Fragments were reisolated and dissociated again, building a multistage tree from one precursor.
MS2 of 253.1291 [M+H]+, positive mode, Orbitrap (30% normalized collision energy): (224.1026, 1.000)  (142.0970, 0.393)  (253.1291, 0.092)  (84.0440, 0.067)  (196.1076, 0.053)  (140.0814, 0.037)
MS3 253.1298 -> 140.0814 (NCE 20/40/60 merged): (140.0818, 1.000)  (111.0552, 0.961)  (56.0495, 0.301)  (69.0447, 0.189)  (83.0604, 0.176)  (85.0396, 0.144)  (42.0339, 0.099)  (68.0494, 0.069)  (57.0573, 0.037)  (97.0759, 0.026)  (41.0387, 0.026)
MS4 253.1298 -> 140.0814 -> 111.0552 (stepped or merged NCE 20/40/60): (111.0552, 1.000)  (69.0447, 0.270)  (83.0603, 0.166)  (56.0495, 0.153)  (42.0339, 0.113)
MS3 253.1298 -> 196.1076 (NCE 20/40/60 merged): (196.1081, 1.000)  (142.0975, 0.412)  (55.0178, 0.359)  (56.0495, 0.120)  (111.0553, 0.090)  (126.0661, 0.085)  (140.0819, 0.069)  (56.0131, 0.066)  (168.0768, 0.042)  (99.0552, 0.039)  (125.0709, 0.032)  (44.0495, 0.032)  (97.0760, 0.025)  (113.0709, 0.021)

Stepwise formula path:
C11H17N4O3+ -(C5H7NO2)-> C6H10N3O+ -(CH3N)-> C5H7N2O+
C11H17N4O3+ -(C2H3NO)-> C9H14N3O2+
{"formula": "C11H16N4O3", "smiles": "O=C1CC(C(=O)N2CCN3C(=O)NCC3C2)CN1"}
